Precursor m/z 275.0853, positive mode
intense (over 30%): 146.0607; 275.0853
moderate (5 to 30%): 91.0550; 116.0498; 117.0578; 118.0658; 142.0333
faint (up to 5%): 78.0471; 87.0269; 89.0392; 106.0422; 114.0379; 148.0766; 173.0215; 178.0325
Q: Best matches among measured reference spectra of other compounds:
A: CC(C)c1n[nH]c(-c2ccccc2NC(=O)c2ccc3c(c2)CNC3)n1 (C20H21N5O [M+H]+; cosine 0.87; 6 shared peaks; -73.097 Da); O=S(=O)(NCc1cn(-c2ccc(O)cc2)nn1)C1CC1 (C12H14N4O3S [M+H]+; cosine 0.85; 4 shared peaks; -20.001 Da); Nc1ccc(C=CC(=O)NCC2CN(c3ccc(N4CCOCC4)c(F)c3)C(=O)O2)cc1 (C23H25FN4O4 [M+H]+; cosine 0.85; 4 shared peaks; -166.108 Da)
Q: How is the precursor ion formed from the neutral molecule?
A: [M+H-H2O]+
Q: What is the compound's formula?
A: C14H16N2O3S
Q: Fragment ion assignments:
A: 146.0607 C9H8NO+; 142.0333 C6H8NOS+; 118.0658 C8H8N+; 117.0578 C8H7N+; 91.0550 C7H7+
Q: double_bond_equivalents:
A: 8
Q: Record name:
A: 2-(4,5-dimethyl-2-oxo-2,3-dihydro-1,3-thiazol-3-yl)-N-(2-hydroxy-6-methylphenyl)acetamide
Q: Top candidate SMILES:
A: Cc1cccc(O)c1NC(=O)Cn1c(C)c(C)sc1=O
Q: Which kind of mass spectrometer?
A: Bruker timsTOF Pro 2
Q: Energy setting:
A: stepped 20/40/60 eV
Q: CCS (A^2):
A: 159.6
